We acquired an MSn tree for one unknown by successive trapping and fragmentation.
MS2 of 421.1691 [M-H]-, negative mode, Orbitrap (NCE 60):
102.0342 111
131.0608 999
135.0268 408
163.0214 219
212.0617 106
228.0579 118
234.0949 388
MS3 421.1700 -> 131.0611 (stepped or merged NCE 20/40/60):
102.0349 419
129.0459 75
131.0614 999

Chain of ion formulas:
C23H25N4O2S- -(C15H18N2O2S)-> C8H7N2-
Provide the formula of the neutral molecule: C23H26N4O2S
Annotation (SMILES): n1(C)c(CNC(=O)C2CCc3sc(C(=O)N4CCCC4)cc3C2)nc2ccccc21
